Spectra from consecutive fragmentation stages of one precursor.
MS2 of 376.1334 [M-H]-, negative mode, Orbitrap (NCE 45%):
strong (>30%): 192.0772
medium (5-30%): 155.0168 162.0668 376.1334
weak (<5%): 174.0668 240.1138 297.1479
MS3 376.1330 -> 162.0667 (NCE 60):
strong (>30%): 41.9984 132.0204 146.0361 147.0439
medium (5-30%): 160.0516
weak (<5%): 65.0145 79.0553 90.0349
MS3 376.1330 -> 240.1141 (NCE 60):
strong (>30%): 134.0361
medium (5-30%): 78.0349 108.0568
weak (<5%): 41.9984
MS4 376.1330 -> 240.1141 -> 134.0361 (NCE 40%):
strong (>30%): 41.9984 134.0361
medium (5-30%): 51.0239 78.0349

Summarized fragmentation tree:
C18H22N3O4S- -(C10H14O3S)-> C8H8N3O-
C18H22N3O4S- -(C4H8O3S)-> C14H14N3O- -(C8H10)-> C6H4N3O-
FORMULA	C18H23N3O4S
SMILES	CCc1ccc(S(C)(=O)=O)cc1C(=O)Nc1cc(C2CCOCC2)[nH]n1
